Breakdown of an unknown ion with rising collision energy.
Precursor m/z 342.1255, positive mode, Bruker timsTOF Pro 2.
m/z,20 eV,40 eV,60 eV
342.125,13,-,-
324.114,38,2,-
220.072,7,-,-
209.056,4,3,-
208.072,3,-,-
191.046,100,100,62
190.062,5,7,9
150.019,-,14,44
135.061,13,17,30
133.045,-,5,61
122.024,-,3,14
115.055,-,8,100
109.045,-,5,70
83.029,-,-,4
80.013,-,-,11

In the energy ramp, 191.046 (C9H7N2O3+) starts as the base peak and 115.055 (C9H7+) ends as it.
How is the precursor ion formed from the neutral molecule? [M+H]+
Formula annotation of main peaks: 324.114 C18H15FN3O2+; 191.046 C9H7N2O3+; 135.061 C9H8F+; 133.045 C9H6F+; 115.055 C9H7+; 109.045 C7H6F+; 80.013 C4H2NO+
Formula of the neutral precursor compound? C18H16FN3O3
Structure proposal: Cc1oc2ncn(C)c(=O)c2c1C(=O)NC1CC1c1ccc(F)cc1
